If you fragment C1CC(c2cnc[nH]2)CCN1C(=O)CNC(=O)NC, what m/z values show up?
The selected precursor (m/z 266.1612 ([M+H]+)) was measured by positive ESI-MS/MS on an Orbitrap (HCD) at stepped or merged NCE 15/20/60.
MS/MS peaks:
INTENSE: m/z 152.118 [C8H14N3+] 209.140 [C10H17N4O+] 235.119 [C11H15N4O2+]
MODERATE: m/z 95.060 [C5H7N2+] 121.076 [C7H9N2+] 135.092 [C8H11N2+] 150.103 [C8H12N3+] 266.161 [C12H20N5O2+]
FAINT: m/z 69.045 [C3H5N2+] 81.045 [C4H5N2+] 84.081 [C5H10N+] 107.060 [C6H7N2+]
